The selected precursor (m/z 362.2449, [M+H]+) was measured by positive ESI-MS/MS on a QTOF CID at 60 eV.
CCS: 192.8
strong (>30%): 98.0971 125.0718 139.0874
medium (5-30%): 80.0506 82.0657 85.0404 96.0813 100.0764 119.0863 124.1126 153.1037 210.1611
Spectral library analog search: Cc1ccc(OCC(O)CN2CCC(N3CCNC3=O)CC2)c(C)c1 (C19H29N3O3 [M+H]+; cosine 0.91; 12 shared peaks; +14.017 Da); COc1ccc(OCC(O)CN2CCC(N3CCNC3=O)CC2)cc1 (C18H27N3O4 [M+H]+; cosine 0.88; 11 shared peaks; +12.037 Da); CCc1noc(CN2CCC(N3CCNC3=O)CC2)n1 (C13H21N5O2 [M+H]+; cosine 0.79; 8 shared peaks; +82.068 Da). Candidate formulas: C13H31N9OS (+1.1 ppm), C20H31N3O3 (+3.0 ppm), C17H33ClFN5 (-8.9 ppm); 20 CHNOPSFCl formulas within 10 ppm. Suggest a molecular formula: C20H31N3O3. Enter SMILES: Cc1ccc(C)c(OCC(O)CN2CCC(N3CCNC3=O)CC2)c1C. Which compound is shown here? 1-{1-[2-hydroxy-3-(2,3,6-trimethylphenoxy)propyl]piperidin-4-yl}imidazolidin-2-one.
